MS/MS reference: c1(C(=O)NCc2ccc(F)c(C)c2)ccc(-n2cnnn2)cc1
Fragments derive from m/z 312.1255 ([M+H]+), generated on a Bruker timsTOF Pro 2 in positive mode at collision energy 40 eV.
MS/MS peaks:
m/e|rel. int.|Annotation
77.0369|3|C6H5+
77.0398|6|
103.0565|4|
118.0540|2|
119.0594|12|
123.0615|100|C8H8F+
136.0559|2|C8H7FN+
197.0735|4|
